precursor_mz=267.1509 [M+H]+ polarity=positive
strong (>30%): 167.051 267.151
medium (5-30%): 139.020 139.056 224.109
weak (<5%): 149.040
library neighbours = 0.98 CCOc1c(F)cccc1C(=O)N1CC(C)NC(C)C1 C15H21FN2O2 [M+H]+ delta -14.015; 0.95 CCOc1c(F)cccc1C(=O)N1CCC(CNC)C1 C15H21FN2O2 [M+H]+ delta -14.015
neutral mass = 266.1431
formula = C14H19FN2O2
fragments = 224.109 C12H15FNO2+; 167.051 C9H8FO2+; 139.056 C8H8FO+; 139.020 C7H4FO2+
name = 1-(2-ethoxy-3-fluorobenzoyl)-1,4-diazepane
smiles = CCOc1c(F)cccc1C(=O)N1CCCNCC1
instrument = Bruker timsTOF Pro 2
collision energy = 20 eV
ccs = 156.2
